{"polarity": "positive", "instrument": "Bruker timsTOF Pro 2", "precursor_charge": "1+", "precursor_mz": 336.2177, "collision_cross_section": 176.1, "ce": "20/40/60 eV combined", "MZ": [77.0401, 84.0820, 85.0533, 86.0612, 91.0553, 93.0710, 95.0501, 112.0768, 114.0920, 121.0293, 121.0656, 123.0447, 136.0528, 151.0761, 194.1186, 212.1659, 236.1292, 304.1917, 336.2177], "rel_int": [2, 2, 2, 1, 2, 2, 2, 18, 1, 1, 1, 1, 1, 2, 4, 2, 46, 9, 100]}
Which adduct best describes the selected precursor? [M+H]+
Ion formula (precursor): C19H30NO4+
Are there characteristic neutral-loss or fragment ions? 77.0401 = phenyl
State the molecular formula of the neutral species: C19H29NO4
Structural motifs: methoxy; tertiary amine; benzene ring; morpholine
Please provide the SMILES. COc1ccccc1OCCN1CCOCC1C1CCCC1OC
What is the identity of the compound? 3-(2-methoxycyclopentyl)-4-[2-(2-methoxyphenoxy)ethyl]morpholine
